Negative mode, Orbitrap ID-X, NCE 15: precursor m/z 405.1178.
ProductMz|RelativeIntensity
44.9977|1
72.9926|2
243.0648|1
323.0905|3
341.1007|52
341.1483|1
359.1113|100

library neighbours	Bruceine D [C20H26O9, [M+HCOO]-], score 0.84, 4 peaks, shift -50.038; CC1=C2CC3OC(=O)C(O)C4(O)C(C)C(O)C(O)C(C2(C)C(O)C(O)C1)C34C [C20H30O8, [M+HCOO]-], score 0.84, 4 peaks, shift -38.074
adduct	[M+HCOO]-
formula	C19H20O7
rdbe	10
class	Benzenoids > Tetralins
groups	ketone; phenol; alcohol; benzene ring; epoxide
smiles	CC1CC(=O)C2C(O)(C1)CC(O)C13OC21C(=O)c1cccc(O)c1C3O
